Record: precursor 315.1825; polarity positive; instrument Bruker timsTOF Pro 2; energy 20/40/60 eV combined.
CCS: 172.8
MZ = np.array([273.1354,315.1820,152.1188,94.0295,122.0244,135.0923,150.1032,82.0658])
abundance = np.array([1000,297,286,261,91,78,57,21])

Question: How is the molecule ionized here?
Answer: [M+H]+
Question: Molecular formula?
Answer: C17H22N4O2
Question: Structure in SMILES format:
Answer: CC(C)Oc1cccc(C(=O)N2CCC(c3ncc[nH]3)CC2)n1
Question: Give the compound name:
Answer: 2-[4-(1H-imidazol-2-yl)piperidine-1-carbonyl]-6-(propan-2-yloxy)pyridine
